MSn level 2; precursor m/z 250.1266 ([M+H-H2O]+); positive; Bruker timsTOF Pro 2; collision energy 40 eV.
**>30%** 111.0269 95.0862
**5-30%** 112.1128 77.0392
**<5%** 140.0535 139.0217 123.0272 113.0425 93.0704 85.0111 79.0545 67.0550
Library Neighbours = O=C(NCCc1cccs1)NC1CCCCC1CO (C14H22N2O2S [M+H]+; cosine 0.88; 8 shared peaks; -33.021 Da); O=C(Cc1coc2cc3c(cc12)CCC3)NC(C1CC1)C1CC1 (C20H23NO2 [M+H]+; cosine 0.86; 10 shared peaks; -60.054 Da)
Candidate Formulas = C7H21N7S2 (-0.4 ppm), C12H15F2N5 (+1.3 ppm), C14H21NO2S (+2.2 ppm), C11H19F2NO4 (+6.3 ppm); 10 CHNOPSFCl formulas within 10 ppm
Formula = C14H21NO2S
Fragments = 112.1128 C7H14N+; 111.0269 C6H7S+; 95.0862 C7H11+
Smiles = CC(C(=O)NCC1(O)CCCCC1)c1cccs1
